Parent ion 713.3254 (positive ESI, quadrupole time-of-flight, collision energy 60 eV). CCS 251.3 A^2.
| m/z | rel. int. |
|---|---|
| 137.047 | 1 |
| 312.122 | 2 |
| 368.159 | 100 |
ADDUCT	[2M+Na]+
FORMULA	C18H23N3O4
